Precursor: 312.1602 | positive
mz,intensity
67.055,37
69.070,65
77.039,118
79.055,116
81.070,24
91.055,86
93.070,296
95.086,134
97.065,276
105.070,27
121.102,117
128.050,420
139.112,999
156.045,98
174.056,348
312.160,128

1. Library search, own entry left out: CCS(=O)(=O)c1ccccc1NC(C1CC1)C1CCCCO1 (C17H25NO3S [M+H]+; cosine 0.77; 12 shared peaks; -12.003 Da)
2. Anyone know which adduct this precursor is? [M+H]+
3. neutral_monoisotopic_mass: 311.1521
4. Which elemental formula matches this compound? C19H21NO3
5. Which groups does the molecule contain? ester; benzene ring; pyridine
6. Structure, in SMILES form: C1(OC(=O)c2nccc3ccccc23)C2CCCOC2C1(C)C
7. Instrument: Bruker timsTOF Pro 2
8. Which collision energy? stepped 20/40/60 eV
9. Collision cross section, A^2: 170.6
